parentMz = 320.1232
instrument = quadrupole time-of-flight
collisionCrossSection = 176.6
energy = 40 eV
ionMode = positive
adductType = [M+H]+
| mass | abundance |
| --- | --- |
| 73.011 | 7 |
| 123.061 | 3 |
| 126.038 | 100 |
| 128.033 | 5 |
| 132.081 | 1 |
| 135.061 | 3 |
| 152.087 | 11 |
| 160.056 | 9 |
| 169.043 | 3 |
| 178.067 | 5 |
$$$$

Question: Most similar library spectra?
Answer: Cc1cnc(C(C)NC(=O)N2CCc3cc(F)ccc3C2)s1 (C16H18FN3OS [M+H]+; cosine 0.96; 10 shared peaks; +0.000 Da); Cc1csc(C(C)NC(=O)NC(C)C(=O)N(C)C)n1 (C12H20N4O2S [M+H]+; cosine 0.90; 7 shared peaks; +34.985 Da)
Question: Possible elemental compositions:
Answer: C8H20ClF2N7S (+0.5 ppm), C16H18FN3OS (+1.4 ppm), C15H17N3O5 (-2.8 ppm), C10H21Cl2F2N5 (+5.4 ppm), C11H18F5N3S (+5.5 ppm); 49 CHNOPSFCl formulas within 10 ppm
Question: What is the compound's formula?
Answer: C16H18FN3OS
Question: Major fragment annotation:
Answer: 160.056 C10H7FN+; 152.087 C9H11FN+; 126.038 C6H8NS+
Question: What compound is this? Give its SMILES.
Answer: Cc1cnc(C(C)NC(=O)N2CCc3ccc(F)cc3C2)s1
